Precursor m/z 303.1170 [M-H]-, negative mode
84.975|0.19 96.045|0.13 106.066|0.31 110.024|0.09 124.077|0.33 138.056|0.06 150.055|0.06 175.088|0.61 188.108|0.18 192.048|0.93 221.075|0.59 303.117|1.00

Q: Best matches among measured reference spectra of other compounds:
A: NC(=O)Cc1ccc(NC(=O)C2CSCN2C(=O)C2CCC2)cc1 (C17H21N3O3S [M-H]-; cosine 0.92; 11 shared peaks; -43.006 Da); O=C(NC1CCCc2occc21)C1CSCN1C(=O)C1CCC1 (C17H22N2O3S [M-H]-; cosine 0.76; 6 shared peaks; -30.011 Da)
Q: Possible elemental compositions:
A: C15H22ClFO3 (+0.4 ppm), C16H20N2O2S (-0.9 ppm), C9H20N8S2 (-3.2 ppm), C9H23ClFN4O2P (+3.8 ppm); 43 CHNOPSFCl formulas within 10 ppm
Q: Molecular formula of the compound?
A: C16H20N2O2S
Q: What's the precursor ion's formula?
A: C16H19N2O2S-
Q: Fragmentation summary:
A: 221.075 C11H13N2OS-, 192.048 C10H10NOS-, 175.088 C10H11N2O-, 124.077 C7H10NO-, 106.066 C7H8N-
Q: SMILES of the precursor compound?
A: Cc1ccccc1NC(=O)C1CSCN1C(=O)C1CCC1
Q: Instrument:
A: Bruker timsTOF Pro 2
Q: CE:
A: stepped 20/40/60 eV
Q: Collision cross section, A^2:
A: 181.8
